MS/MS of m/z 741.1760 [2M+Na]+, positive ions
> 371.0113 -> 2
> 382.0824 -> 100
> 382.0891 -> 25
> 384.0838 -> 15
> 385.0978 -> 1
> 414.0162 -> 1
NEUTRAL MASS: 359.0940
FORMULA: C17H17N3O4S
INSTRUMENT: Bruker timsTOF Pro 2
COLLISION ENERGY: 60 eV
CCS: 254.3
